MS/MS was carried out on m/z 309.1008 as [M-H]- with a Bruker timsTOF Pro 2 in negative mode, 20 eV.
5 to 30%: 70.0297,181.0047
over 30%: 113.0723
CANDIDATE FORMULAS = C15H19ClN2O3 (-1.1 ppm), C9H20ClN6O2P (+2.2 ppm), C11H20FN2O5P (-4.2 ppm), C11H20F2N4S2 (-5.4 ppm), C13H20F2O4S (+9.8 ppm); 46 CHNOPSFCl formulas within 10 ppm
FORMULA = C15H19ClN2O3
FRAGMENTS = 113.0723 C5H9N2O-; 70.0297 C3H4NO-
RDBE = 7
SMILES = COC(=O)CC(NC(=O)C1CCNC1)c1ccc(Cl)cc1
